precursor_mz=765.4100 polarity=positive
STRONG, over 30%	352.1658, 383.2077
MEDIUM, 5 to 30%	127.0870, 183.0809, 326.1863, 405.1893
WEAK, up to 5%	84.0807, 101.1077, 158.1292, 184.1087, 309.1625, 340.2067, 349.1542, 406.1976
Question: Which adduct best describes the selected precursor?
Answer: [2M+H]+
Question: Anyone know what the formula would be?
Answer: C21H26N4O3
Question: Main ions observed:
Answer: 383.2077 C21H27N4O3+, 352.1658 C20H22N3O3+, 326.1863 C19H24N3O2+, 184.1087 C8H14N3O2+, 183.0809 C13H11O+, 158.1292 C7H16N3O+, 127.0870 C6H11N2O+
Question: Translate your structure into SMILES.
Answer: CNC(=O)NC1CCN(C(=O)NCc2cccc(Oc3ccccc3)c2)CC1
Question: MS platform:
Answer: Bruker timsTOF Pro 2
Question: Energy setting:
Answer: 40 eV
Question: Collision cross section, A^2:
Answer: 264.5
